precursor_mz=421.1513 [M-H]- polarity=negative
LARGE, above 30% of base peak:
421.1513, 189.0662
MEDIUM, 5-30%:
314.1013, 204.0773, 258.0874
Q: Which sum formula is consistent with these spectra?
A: C22H22N4O5
Q: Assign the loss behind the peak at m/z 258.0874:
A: C9H9NO2
Q: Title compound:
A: N-{5-[1-(4-methoxyphenyl)-5-oxopyrrolidin-3-yl]-1,3,4-oxadiazol-2-yl}-2-(4-methylphenoxy)acetamide
Q: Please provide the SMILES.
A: COc1ccc(N2CC(c3nnc(NC(=O)COc4ccc(C)cc4)o3)CC2=O)cc1
Q: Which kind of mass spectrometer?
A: Orbitrap ID-X
Q: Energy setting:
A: 20% (normalized)
